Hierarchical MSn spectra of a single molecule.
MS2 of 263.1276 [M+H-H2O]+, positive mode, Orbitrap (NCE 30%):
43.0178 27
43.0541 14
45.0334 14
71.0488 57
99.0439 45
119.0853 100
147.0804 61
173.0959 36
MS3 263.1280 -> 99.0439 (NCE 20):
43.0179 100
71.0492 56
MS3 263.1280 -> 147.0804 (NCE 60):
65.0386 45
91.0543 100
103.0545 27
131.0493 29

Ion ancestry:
C15H19O4+ -(C10H12O2)-> C5H7O2+
C15H19O4+ -(C5H8O3)-> C10H11O+
Which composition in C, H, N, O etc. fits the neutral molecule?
C15H20O5
In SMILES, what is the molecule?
C=C(CO)C12OC1C1(C)C(=CC2=O)C(O)C(O)CC1C
